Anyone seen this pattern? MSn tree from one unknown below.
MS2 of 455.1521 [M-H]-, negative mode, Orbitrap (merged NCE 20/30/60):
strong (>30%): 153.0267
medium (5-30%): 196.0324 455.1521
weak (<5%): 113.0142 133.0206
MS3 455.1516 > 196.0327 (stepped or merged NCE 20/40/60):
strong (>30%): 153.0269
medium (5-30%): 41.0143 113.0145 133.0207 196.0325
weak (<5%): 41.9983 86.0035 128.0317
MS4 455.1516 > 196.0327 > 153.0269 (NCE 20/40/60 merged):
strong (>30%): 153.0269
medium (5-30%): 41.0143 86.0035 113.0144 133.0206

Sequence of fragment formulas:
C23H21F2N4O4- -(C15H17NO3)-> C8H4F2N3O- -(CHNO)-> C7H3F2N2-
{"formula": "C23H22F2N4O4", "class": "Benzene and substituted derivatives / Anilides", "smiles": "O=C(O)CC1CCC(c2ccc(NC(=O)c3nnc(Nc4ccc(F)c(F)c4)o3)cc2)CC1"}
